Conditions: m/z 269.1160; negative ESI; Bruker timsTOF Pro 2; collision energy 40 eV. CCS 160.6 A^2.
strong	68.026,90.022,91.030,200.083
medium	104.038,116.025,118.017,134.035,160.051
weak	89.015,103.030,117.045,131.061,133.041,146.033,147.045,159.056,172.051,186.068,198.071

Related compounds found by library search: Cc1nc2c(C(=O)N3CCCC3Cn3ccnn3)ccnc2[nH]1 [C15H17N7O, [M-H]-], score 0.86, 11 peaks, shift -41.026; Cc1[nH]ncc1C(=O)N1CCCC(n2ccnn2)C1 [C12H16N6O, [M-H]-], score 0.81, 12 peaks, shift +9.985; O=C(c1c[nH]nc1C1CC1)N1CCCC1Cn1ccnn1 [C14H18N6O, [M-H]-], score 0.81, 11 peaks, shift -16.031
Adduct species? [M-H]-
Exact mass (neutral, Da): 270.1229
Give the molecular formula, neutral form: C13H14N6O
Peak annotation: 200.083 C11H10N3O-, 160.051 C8H6N3O-, 134.035 C6H4N3O-, 116.025 C6H2N3-, 104.038 C6H4N2-, 91.030 C5H3N2-, 90.022 C5H2N2-, 68.026 C2H2N3-
Which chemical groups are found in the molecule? amide, nitrile, pyrrolidine
SMILES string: N#Cc1c[nH]c(C(=O)N2CCCC2Cn2ccnn2)c1
